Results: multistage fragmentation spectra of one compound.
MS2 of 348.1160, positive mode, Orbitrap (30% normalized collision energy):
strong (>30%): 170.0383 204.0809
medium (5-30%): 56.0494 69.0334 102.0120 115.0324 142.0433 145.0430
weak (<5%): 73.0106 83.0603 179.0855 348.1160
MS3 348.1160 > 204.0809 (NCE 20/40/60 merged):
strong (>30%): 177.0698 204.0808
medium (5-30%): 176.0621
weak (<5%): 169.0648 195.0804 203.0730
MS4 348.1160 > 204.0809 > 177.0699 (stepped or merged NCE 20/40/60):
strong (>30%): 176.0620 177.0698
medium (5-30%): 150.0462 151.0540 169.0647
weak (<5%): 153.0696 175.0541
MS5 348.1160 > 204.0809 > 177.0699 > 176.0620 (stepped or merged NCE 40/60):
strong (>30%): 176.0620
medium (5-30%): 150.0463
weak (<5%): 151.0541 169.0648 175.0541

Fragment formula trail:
C20H18N3OS+ -(C5H8N2OS)-> C15H10N+ -(CHN)-> C14H9+ -(H)-> C14H8+
Precursor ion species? [M+H]+
Top-ranked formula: C20H17N3OS
Give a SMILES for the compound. CCC1SC(NN=Cc2c3ccccc3cc3ccccc23)=NC1=O
